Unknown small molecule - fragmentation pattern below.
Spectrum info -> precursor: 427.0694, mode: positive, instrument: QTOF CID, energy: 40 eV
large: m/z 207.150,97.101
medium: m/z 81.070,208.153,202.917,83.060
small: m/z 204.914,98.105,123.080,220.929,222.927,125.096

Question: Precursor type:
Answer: [M+H]+
Question: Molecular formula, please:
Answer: C18H23BrN2O3S
Question: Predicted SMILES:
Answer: CC1CCC(Cc2nc(C(C)(C)S(=O)(=O)c3ccc(Br)cc3)no2)C1
